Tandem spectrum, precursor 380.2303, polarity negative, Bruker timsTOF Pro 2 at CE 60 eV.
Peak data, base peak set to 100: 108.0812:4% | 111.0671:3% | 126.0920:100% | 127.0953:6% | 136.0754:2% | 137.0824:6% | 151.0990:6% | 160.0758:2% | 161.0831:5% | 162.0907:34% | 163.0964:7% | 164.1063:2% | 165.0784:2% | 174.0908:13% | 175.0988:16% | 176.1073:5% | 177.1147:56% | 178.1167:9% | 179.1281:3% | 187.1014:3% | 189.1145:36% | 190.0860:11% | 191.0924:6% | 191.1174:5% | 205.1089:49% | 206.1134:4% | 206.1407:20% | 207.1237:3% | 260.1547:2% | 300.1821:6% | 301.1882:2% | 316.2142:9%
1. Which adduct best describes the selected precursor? [M+HCOO]-
2. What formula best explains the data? C17H29N5O2
3. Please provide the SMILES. CN(C)c1nnc(C2CC(O)C(CNC(=O)C3CC(C)(C)C3)C2)[nH]1
